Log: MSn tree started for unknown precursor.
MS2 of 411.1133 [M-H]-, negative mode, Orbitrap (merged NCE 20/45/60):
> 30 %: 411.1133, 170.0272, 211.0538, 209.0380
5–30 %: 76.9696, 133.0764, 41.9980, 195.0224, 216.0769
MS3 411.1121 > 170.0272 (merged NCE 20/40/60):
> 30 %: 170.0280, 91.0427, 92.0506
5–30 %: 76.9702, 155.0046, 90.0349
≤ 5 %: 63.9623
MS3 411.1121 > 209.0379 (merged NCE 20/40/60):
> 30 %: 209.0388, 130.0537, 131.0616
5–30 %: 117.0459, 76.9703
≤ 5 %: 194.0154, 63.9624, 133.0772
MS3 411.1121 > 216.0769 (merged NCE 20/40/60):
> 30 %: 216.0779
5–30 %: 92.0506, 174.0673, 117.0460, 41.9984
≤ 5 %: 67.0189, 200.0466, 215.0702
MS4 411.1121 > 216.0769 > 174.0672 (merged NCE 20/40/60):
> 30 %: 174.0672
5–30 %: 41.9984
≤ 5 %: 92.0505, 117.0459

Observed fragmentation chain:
C20H19N4O4S- -(C13H11N3O2)-> C7H8NO2S-
C20H19N4O4S- -(C11H10N2O2)-> C9H9N2O2S-
Question: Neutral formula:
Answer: C20H20N4O4S
Question: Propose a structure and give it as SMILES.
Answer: CC(=NNC(=O)c1c(-c2ccccc2)noc1C)c1ccc(NS(C)(=O)=O)cc1
